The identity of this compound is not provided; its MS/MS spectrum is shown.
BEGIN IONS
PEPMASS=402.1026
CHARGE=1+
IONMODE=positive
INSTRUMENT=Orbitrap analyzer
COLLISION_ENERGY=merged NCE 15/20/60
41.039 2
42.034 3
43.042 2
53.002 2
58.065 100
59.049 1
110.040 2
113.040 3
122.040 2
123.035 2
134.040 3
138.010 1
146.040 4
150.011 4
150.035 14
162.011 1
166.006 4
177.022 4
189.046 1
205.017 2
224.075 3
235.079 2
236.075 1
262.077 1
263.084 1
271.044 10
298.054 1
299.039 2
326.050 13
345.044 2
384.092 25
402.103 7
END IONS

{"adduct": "[M+H]+", "neutral_mass": "401.0942", "precursor_ion": "C20H18ClFN3O3+", "neutral_losses": "H2O (water) to 384.092", "formula": "C20H17ClFN3O3", "rdbe": "13", "groups": "amide; alcohol; benzene ring; aryl fluoride; aryl chloride", "smiles": "Fc1cccc(-n2nc(-c3ccc(Cl)cc3)cc(C(=O)NC(C)CO)c2=O)c1"}
